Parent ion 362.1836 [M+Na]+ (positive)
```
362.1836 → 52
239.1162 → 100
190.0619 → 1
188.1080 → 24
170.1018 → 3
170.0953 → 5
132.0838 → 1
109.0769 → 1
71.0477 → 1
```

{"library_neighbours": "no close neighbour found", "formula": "C20H25N3O2", "precursor_ion": "C20H25N3NaO2+", "fragments": "239.1162 C13H16N2NaO+; 188.1080 C12H14NO+; 170.0953 C12H12N+", "smiles": "CC(NCc1noc2c1CCCC2)c1cccc(N2CCCC2=O)c1", "instrument": "Bruker timsTOF Pro 2", "collision_energy": "20/40/60 eV combined", "ccs": "189.9"}
